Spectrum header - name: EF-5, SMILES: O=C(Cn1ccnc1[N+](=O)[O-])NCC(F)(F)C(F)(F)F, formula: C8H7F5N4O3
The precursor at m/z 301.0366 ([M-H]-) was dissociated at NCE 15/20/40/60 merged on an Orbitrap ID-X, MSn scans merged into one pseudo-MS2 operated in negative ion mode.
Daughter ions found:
mz = [45.9931, 66.0220, 82.0170, 92.0253, 96.0200, 106.0410, 112.0151, 148.0317, 186.0283, 194.0169, 214.0230, 234.0291, 254.0353, 301.0356];
intensity = [100, 4, 16, 2, 34, 7, 51, 2, 25, 9, 5, 14, 9, 3];
assignment = ["NO2-", "C3H2N2-", "C3H2N2O-", "C4H2N3-", "C3H2N3O-", "C5H4N3-", "C3H2N3O2-", "", "", "", "C8H3F3N3O-", "C8H4F4N3O-", "C8H5F5N3O-", "C8H6F5N4O3-"]
